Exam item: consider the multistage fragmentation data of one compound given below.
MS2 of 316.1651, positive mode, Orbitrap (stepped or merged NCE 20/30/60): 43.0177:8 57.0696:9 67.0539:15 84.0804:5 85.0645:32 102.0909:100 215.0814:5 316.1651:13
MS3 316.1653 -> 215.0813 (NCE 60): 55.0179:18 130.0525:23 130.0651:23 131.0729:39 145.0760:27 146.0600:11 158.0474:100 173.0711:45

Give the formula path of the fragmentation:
C17H22N3O3+ -(C5H11NO)-> C12H11N2O2+
{"adduct": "[M+H]+", "formula": "C17H21N3O3", "smiles": "O=C(NCC1CCCO1)Nc1cc2c3c(c1)CCN3C(=O)CC2"}
